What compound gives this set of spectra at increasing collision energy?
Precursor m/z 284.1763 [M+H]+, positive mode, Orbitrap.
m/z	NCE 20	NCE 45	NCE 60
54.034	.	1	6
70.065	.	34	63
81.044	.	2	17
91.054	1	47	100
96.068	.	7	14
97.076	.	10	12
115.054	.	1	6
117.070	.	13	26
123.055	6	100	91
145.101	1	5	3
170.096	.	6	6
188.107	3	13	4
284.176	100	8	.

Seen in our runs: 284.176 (C17H22N3O+) tops the low-energy scan, 91.054 (C7H7+) tops the high-energy scan.
Based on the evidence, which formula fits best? C17H21N3O. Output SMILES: Cc1cc(C(=O)N2CCCC2Cc2ccccc2)n(C)n1.
